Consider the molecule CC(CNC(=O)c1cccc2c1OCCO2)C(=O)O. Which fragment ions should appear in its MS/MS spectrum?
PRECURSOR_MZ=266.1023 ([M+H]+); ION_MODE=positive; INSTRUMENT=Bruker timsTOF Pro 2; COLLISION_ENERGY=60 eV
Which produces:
strong (>30%): 107.014
medium (5-30%): 77.039 79.019 79.055 107.050 137.024 163.040
weak (<5%): 81.034 91.018 121.029 135.045
